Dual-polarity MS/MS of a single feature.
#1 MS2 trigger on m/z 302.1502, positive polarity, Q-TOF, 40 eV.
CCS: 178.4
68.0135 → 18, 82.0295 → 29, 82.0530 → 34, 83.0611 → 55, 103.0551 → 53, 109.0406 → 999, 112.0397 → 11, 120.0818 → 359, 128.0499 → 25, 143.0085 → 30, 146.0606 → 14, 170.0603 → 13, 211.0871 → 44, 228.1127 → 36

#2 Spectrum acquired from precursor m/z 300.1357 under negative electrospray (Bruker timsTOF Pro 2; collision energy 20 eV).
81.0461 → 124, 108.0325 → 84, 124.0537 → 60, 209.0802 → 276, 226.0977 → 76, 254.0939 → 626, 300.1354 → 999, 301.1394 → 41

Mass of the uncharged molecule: 301.1429 from 302.1502 as [M+H]+; 301.1430 from 300.1357 as [M-H]-.
{"formula": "C16H19N3O3", "fragments": "from the [M-H]- precursor, 254.0939 C14H12N3O2-, 226.0977 C13H12N3O-, 209.0802 C9H11N3O3-, 108.0325 C5H4N2O-, 81.0461 C4H5N2-", "name": "ethyl 2-[(5-methyl-1H-pyrazol-4-yl)formamido]-3-phenylpropanoate", "smiles": "CCOC(=O)C(Cc1ccccc1)NC(=O)c1cn[nH]c1C"}
